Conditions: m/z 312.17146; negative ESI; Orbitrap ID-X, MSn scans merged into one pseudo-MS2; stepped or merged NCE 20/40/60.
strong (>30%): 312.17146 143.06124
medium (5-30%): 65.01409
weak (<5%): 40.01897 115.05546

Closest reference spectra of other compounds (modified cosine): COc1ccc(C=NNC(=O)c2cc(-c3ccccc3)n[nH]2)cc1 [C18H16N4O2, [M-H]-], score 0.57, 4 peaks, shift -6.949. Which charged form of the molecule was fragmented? [M-H]-. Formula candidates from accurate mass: C18H23N3O2 (-0.9 ppm), C15H27ClF3N (+1.0 ppm), C9H25FN7O2P (-1.3 ppm), C12H29Cl2N5 (-4.0 ppm); 13 CHNOPSFCl formulas within 5 ppm. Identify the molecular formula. C18H23N3O2. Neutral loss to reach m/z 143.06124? C9H15NO2. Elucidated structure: COCCC1CCN(C(=O)c2cc(-c3ccccc3)n[nH]2)CC1. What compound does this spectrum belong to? 4-(2-METHOXYETHYL)-1-(3-PHENYL-1H-PYRAZOLE-5-CARBONYL)PIPERIDINE.
